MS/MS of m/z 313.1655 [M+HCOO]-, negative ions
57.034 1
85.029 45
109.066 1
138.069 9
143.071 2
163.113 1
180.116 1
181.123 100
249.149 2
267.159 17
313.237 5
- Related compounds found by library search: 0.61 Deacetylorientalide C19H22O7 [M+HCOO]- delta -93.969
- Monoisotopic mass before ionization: 268.1675
- Formula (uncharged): C15H24O4
- Major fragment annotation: 267.159 C15H23O4-, 181.123 C11H17O2-, 138.069 C8H10O2-, 85.029 C4H5O2-
- Neutral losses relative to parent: CH2O2 (formic acid from the adduct) to 267.159
- SMILES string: CC(C)C(=O)C1(C(C)CC(=O)O)CCC(C)C(=O)C1
- Record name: Acoric acid
- What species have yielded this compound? Solanum lycopersicum
- Which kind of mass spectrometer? Orbitrap ID-X
- CE: NCE 30%
